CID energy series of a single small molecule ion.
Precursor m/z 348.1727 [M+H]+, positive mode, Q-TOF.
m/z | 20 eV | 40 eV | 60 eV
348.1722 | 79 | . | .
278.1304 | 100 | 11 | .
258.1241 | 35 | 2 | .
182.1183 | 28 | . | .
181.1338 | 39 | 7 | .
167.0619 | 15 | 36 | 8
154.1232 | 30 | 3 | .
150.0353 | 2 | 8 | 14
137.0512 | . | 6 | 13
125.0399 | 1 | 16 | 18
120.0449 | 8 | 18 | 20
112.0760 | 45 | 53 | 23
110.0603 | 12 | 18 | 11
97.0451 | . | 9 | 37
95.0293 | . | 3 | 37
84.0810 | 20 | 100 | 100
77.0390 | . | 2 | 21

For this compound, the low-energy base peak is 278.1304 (C14H17FN3O2+) and the high-energy base peak is 84.0810 (C5H10N+).
Question: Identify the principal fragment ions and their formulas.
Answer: 278.1304 C14H17FN3O2+; 258.1241 C14H16N3O2+; 167.0619 C8H8FN2O+; 154.1232 C9H16NO+; 125.0399 C7H6FO+; 120.0449 C7H6NO+; 112.0760 C6H10NO+; 110.0603 C6H8NO+
Question: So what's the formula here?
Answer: C18H22FN3O3
Question: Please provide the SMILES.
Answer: CCCC(=O)N1CCCC(c2nc(COc3ccccc3F)no2)C1
